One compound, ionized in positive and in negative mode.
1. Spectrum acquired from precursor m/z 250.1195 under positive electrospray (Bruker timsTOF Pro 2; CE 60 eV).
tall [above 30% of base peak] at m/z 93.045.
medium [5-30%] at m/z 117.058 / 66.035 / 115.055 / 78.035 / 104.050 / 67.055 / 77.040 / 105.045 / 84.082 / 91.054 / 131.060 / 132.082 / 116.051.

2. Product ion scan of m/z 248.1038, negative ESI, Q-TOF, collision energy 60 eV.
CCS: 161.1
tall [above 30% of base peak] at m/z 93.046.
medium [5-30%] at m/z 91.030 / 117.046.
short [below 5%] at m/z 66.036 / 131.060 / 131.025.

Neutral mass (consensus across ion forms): 249.1122 from 250.1195 as [M+H]+, 249.1111 from 248.1038 as [M-H]-
FORMULA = C12H15N3O3
FRAGMENTS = from the [M+H]+ precursor, 117.058 C8H7N+, 104.050 C7H6N+, 93.045 C5H5N2+, 78.035 C5H4N+, 66.035 C4H4N+
SMILES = CC1NC(=O)CCC1Nc1cccc(C(=O)O)n1
NAME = 6-[(2-methyl-6-oxopiperidin-3-yl)amino]pyridine-2-carboxylic acid
